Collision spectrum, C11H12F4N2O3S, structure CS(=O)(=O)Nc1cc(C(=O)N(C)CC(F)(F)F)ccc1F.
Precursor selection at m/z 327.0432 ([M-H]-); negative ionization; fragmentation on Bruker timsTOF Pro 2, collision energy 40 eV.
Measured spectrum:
89.0264 135
117.0226 218
194.0293 725
208.0443 133
209.0529 999
228.0511 210
248.0573 625
249.0651 321
